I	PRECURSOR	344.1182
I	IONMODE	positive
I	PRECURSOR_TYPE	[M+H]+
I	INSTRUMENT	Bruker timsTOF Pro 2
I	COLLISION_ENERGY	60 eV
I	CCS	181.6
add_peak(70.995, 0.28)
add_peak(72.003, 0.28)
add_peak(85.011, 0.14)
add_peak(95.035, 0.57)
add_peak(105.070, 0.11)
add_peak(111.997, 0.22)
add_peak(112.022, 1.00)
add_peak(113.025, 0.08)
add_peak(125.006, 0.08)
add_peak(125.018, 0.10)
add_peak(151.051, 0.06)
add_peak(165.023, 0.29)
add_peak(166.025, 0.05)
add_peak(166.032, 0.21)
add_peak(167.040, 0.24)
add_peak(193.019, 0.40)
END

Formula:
C16H17N5O2S
Enter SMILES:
COc1ccccc1CCNC(=O)c1sc(-c2nnc[nH]2)nc1C
